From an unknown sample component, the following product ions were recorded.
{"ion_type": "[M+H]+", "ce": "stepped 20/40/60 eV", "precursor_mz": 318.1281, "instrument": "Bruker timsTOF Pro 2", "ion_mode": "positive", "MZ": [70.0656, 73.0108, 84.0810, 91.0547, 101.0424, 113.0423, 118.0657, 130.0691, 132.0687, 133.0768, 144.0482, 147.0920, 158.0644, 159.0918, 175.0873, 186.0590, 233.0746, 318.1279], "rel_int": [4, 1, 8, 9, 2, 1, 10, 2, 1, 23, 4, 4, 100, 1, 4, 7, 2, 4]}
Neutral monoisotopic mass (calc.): 317.1198. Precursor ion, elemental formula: C16H20N3O2S+. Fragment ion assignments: 158.0644 C7H12NOS+; 133.0768 C8H9N2+; 91.0547 C7H7+. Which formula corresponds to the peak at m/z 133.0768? C8H9N2+. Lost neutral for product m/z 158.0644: C9H8N2O. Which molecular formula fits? C16H19N3O2S. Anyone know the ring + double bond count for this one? 9. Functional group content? amide, thioether, benzene ring. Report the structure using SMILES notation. C=CCNC(=O)C(C)SCc1nc(-c2ccc(C)cc2)no1.
